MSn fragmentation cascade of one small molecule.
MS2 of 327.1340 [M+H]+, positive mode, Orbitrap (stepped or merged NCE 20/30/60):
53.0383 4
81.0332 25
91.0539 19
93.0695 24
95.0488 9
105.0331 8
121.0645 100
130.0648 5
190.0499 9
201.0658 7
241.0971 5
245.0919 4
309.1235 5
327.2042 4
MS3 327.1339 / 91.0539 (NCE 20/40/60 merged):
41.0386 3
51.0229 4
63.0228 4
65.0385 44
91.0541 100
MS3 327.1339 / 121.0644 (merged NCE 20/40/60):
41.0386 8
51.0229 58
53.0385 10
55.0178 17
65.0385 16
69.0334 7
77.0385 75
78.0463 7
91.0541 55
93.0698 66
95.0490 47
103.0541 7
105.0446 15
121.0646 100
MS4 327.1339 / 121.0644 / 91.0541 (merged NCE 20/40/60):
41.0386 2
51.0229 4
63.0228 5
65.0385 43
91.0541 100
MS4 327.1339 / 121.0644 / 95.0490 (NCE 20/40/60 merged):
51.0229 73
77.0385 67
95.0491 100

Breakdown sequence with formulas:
C18H19N2O4+, minus C11H12N2O4 gives C7H7+
C18H19N2O4+, minus C10H10N2O3 gives C8H9O+, minus CH2O gives C7H7+
C18H19N2O4+, minus C10H10N2O3 gives C8H9O+, minus C2H2 gives C6H7O+
Q: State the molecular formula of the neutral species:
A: C18H18N2O4
Q: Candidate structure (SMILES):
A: CC(O)(CNC(=O)c1cc(-c2ccccc2)on1)Cc1ccco1
